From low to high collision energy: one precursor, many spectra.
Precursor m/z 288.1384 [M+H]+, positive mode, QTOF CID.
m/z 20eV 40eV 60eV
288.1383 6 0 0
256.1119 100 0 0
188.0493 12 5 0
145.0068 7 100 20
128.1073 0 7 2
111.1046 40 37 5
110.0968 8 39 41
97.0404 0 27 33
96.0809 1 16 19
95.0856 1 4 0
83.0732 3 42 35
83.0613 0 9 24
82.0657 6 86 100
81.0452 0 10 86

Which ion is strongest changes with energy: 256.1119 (C11H18N3O2S+) at the low end, 82.0657 (C5H8N+) at the high end.
{"fragments": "256.1119 C11H18N3O2S+; 188.0493 C6H10N3O2S+; 145.0068 C4H5N2O2S+; 111.1046 C7H13N+; 110.0968 C7H12N+; 96.0809 C6H10N+; 83.0732 C5H9N+; 83.0613 C4H7N2+", "formula": "C12H21N3O3S", "smiles": "C1CCN(S(=O)(=O)c2ccnn2C)CCC1COC"}
